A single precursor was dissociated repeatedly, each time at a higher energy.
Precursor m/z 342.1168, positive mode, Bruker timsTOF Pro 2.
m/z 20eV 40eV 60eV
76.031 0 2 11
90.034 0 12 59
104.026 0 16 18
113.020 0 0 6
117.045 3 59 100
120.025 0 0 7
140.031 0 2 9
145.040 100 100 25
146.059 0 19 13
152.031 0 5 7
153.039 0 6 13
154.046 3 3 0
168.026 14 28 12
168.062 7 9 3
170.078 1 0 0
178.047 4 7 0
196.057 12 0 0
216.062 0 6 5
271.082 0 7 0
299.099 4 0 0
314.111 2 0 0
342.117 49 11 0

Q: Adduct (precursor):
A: [M+H]+
Q: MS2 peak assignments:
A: 196.057 C10H8F2NO+, 168.026 C8H4F2NO+, 153.039 C8H5F2N+, 146.059 C9H8NO+
Q: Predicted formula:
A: C17H13F2N5O
Q: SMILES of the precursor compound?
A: O=C(c1ccc(-n2cnnn2)cc1)N1CCCc2cc(F)c(F)cc21
